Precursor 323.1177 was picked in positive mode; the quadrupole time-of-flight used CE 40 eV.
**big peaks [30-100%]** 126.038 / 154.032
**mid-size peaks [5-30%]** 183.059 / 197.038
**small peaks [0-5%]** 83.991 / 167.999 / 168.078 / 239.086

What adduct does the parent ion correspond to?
[M+H]+
Which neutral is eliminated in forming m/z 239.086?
C3H4N2O
So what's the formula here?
C14H18N4O3S
What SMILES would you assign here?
CCCc1ncc(C(=O)N2CCOCC2c2nnc(C)o2)s1
